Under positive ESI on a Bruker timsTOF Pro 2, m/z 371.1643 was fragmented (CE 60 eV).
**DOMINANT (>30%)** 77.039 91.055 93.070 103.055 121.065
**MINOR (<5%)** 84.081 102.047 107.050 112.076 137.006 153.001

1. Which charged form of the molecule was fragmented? [M+H]+
2. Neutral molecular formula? C17H26N2O5S
3. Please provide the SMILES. CC(C)Oc1ccc(CCNS(=O)(=O)N2CCC(C(=O)O)CC2)cc1
